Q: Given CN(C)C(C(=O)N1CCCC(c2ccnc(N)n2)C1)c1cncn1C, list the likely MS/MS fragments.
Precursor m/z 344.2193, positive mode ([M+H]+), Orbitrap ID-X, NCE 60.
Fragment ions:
95.0604 100
122.0713 55
123.0553 42
148.0870 11
150.1027 26
162.1028 17
177.1137 23
216.1248 48
